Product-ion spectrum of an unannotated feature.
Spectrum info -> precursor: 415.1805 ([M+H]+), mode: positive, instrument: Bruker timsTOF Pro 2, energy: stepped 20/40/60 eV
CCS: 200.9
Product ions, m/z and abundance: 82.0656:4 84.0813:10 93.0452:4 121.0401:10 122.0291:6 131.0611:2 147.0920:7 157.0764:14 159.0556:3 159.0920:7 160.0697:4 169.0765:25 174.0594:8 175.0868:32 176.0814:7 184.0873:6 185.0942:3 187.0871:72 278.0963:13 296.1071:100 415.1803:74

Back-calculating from [M+H]+, 415.1805 - 1.0073 yields a neutral mass of 414.1732 Da.
Against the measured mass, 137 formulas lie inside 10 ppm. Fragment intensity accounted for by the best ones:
C21H23F5N2O +0.4 ppm, 100%
C19H20F2N8O +1.0 ppm, 100%
C21H26N4O3S +1.6 ppm, 97%
Equally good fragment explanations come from C21H26N4O3S and C21H23F5N2O. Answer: C21H26N4O3S, with +1.6 ppm error and RDBE 11.
Assigned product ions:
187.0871 C11H11N2O+, loss of C10H16N2O2S
175.0868 C10H11N2O+, loss of C11H16N2O2S
169.0765 C11H9N2+, loss of C10H18N2O3S
157.0764 C10H9N2+, loss of C11H18N2O3S
84.0813 C5H10N+, loss of C16H17N3O3S; tetrahydropyridinium (piperidine type)
Structural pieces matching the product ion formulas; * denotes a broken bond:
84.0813 *C1CCN(*)CC1
Record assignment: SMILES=CCS(=O)(=O)N1CCC(Nc2ncccc2C(=O)N2CCc3ccccc32)CC1; formula=C21H26N4O3S
